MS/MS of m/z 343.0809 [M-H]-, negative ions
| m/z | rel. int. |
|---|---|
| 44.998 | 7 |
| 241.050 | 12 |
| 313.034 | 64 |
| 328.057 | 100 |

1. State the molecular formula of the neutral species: C18H16O7
2. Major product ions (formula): 328.057 C17H12O7-; 313.034 C16H9O7-
3. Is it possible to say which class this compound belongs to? O-methylated flavonoids
4. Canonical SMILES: COc1ccc(-c2cc(=O)c3c(O)c(OC)c(O)c(OC)c3o2)cc1
5. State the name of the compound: Nevadensin
6. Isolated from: Mentha x piperita, Limnophila geoffrayi, Ocimum americanum, Helianthus annuus and 26 more
7. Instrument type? Orbitrap ID-X
8. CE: 30% (normalized)
